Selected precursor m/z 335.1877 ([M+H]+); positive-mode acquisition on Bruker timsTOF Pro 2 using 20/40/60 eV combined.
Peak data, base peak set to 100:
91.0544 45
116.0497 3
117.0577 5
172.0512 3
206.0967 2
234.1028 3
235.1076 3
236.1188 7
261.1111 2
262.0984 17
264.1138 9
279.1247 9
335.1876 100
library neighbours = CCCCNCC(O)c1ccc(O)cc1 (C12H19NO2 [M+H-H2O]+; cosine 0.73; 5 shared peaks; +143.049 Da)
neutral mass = 334.1794
candidate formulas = C17H23FN4O2 (-0.2 ppm), C19H27ClN2O (-2.3 ppm), C20H22N4O (+3.2 ppm), C12H26N6O3S (+5.1 ppm); 30 CHNOPSFCl formulas within 10 ppm
formula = C20H22N4O
fragments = 279.1247 C16H15N4O+, 264.1138 C16H14N3O+, 262.0984 C16H12N3O+, 236.1188 C15H14N3+, 234.1028 C15H12N3+, 172.0512 C9H6N3O+, 91.0544 C7H7+
diagnostic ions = 91.0544 = benzyl/tropylium
groups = amide; benzene ring; pyridine; pyrazole
smiles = CC(C)CNC(=O)c1cn(Cc2ccccc2)nc1-c1cccnc1
name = 1-benzyl-N-(2-methylpropyl)-3-(pyridin-3-yl)-1H-pyrazole-4-carboxamide
